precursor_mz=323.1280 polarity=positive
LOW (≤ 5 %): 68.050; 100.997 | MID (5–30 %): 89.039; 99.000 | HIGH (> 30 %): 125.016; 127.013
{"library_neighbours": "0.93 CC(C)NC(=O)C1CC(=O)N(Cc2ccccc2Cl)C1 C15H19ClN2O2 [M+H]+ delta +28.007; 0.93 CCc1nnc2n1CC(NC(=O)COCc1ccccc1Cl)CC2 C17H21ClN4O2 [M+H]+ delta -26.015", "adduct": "[M+H]+", "formula": "C15H19ClN4O2", "groups": "carboxylic acid, tertiary amine, benzene ring, aryl chloride", "smiles": "Cn1cc(CN(CCCC(=O)O)Cc2ccc(Cl)cc2)nn1", "instrument": "Bruker timsTOF Pro 2", "collision_energy": "60 eV", "ccs": "173.2"}
